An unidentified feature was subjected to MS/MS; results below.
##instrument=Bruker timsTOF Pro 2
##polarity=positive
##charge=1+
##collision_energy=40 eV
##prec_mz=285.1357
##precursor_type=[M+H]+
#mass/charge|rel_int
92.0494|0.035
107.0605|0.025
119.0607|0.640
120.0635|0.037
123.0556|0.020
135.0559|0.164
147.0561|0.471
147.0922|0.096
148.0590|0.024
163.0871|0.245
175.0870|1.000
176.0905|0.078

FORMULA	C15H16N4O2
SMILES	CCn1c(=O)n(Cc2nc(C3CC3)no2)c2ccccc21
